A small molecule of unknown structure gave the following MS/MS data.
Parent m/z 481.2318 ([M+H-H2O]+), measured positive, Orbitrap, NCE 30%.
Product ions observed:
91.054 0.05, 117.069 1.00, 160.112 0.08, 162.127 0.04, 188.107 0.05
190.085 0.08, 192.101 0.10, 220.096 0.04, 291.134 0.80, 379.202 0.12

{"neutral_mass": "498.2366", "precursor_ion": "C27H33N2O6+", "diagnostic_ions": "91.054 = benzyl/tropylium", "formula": "C27H34N2O7", "groups": "carboxylic acid, ester, amide, methoxy, secondary amine, benzene ring", "smiles": "CCOC(=O)C(CCc1ccccc1)NC(C)C(=O)N1Cc2cc(OC)c(OC)cc2CC1C(=O)O", "name": "Moexipril"}
